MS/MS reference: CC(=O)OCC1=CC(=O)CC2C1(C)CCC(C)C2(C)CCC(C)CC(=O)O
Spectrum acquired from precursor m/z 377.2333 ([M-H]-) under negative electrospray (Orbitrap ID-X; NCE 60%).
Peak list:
m/z 59.013;1.00 [C2H3O2-] 121.065;0.05 [C8H9O-] 173.097;0.03 [C12H13O-] 187.112;0.04 [C13H15O-] 203.143;0.06 [C14H19O-] 289.216;0.14 [C19H29O2-]
